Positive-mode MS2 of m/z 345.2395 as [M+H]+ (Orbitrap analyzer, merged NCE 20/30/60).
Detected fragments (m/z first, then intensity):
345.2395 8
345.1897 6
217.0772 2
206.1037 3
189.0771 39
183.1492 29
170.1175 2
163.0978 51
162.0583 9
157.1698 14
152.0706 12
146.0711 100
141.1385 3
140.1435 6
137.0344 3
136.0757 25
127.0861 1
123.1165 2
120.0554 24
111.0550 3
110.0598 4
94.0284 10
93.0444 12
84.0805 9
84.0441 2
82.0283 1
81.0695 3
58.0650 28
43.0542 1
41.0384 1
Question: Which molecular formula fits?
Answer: C18H28N6O
Question: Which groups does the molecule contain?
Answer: secondary amine, urea, pyridine, piperidine
Question: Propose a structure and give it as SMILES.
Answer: CC(NC(=O)NC1CC(C)(C)NC(C)(C)C1)c1nnc2ccccn12
